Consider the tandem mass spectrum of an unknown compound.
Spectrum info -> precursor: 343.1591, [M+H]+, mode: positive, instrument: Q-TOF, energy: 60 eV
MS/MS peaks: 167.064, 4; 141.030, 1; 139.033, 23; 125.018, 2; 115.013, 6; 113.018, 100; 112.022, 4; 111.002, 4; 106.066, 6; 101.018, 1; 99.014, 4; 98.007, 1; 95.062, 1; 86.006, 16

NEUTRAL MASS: 342.1514
PRECURSOR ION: C18H23N4OS+
FRAGMENTS: 139.033 C6H7N2S+, 113.018 C4H5N2S+, 86.006 C3H4NS+
FORMULA: C18H22N4OS
GROUPS: lactam; secondary amine; aniline nitrogen; benzene ring; piperidine; thiazole
SMILES: O=C1C(NC2CCN(c3nccs3)CC2)CCN1c1ccccc1
